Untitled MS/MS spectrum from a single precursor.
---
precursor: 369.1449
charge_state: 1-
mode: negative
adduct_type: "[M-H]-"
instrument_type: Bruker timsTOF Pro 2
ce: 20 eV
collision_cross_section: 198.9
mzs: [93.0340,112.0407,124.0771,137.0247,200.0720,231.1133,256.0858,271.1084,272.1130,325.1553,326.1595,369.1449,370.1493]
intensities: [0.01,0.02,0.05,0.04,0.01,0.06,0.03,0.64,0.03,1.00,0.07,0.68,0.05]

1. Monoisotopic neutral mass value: 370.1529
2. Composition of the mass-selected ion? C20H21N2O5-
3. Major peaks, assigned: 325.1553 C19H21N2O3-, 256.0858 C14H12N2O3-, 231.1133 C13H15N2O2-, 137.0247 C7H5O3-, 124.0771 C7H10NO-
4. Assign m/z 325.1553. C19H21N2O3-
5. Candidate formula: C20H22N2O5
6. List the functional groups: carboxylic acid; amide; lactam; benzene ring; furan
7. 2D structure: Cc1oc(CN(C)C(=O)C2CC(=O)N(Cc3ccccc3)C2)cc1C(=O)O
